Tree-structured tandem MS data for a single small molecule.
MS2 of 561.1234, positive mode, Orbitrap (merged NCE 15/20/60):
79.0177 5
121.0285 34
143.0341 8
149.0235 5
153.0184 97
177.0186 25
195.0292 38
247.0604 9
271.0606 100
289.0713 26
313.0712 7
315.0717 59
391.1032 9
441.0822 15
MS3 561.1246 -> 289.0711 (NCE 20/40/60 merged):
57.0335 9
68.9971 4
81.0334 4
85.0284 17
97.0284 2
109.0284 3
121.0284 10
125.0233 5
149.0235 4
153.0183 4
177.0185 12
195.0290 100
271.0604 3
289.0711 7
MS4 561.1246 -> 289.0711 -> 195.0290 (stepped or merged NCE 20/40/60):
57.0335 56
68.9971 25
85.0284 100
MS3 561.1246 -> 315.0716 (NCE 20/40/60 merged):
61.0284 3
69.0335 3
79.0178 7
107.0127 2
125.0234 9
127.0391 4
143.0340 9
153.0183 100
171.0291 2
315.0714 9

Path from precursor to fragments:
C26H25O14+ -(C11H12O8)-> C15H13O6+ -(C6H6O)-> C9H7O5+
C26H25O14+ -(C13H10O5)-> C13H15O9+
adduct: [M+H]+
formula: C26H24O14
class: Organooxygen compounds / Carbohydrates and carbohydrate conjugates
smiles: O=C(OC1C(c2c(O)cc(O)c(C(=O)c3ccc(O)cc3)c2O)OC(CO)C(O)C1O)c1cc(O)c(O)c(O)c1
